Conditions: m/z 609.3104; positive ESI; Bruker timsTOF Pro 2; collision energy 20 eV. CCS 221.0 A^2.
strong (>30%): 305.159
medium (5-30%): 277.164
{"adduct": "[2M+H]+", "formula": "C13H19F3N4O", "fragments": "305.159 C13H20F3N4O+"}
